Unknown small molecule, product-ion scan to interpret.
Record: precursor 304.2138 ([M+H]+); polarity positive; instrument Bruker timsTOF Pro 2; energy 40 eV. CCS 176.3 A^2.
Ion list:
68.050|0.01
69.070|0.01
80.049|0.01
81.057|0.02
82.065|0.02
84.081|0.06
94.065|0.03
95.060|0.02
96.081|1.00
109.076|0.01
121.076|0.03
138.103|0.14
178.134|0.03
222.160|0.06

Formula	C16H25N5O
Groups	tertiary amine; pyrrolidine; pyrazole
Smiles	Cc1cnn(CC2CCCN2Cc2noc(C(C)(C)C)n2)c1
